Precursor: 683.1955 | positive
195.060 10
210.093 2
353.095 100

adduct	[2M+Na]+
formula	C17H18N2O3S
precursor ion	C34H36N4NaO6S2+
fragments	195.060 C9H11N2OS+
groups	amide, methoxy, benzene ring, thiazole
smiles	COc1ccc2c(c1)CN(C(=O)c1csc(C3CC3)n1)CCO2
instrument	Bruker timsTOF Pro 2
collision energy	60 eV
ccs	252.2
